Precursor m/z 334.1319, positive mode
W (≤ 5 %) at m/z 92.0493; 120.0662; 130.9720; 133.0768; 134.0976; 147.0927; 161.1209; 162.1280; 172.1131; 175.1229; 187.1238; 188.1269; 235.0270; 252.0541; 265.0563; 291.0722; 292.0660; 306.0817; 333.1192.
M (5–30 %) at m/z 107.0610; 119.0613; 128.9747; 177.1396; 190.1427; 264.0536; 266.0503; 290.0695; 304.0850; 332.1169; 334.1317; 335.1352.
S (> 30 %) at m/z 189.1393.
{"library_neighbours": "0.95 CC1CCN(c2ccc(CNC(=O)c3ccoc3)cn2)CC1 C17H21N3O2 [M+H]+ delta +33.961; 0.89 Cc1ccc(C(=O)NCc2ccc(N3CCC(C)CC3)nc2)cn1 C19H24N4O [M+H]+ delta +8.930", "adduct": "[M+H]+", "formula": "C17H20ClN3O2", "fragments": "304.0850 C15H15ClN3O2+; 290.0695 C14H13ClN3O2+; 264.0536 C12H11ClN3O2+; 189.1393 C12H17N2+; 187.1238 C12H15N2+; 177.1396 C11H17N2+; 128.9747 C5H2ClO2+; 107.0610 C6H7N2+", "smiles": "CC1CCN(c2ccc(CNC(=O)c3ccoc3Cl)cn2)CC1", "instrument": "Bruker timsTOF Pro 2", "collision_energy": "40 eV", "ccs": "184.8"}
